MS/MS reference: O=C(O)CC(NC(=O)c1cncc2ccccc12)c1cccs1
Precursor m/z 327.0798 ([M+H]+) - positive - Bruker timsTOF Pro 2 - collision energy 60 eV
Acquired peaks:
77.040 / 79; 85.011 / 100; 101.039 / 45; 102.047 / 42; 103.055 / 230; 113.006 / 114; 128.050 / 999; 130.066 / 929; 155.061 / 70; 156.045 / 44; 173.072 / 586; 183.056 / 30
Ion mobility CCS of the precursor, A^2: 175.6
